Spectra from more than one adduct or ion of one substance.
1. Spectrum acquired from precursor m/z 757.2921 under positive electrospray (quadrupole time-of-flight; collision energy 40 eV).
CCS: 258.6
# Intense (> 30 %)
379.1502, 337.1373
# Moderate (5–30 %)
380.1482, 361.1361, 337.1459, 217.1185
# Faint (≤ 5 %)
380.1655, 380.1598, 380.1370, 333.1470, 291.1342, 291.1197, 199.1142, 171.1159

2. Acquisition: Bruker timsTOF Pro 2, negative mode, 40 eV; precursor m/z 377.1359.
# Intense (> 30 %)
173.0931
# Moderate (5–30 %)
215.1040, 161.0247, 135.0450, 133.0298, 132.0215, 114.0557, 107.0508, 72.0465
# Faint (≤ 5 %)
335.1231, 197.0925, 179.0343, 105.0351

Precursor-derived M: 378.1424 from 757.2921 as [2M+H]+, 378.1432 from 377.1359 as [M-H]-.
1. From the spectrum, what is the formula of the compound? C18H22N2O7
2. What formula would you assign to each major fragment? from the [M-H]- precursor, 173.0931 C7H13N2O3-, 161.0247 C9H5O3-, 135.0450 C8H7O2-, 132.0215 C8H4O2-, 72.0465 C3H6NO-
3. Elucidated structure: CC(=O)N(CC(=O)O)CC1CN(C(=O)Cc2ccc3c(c2)OCO3)CCO1
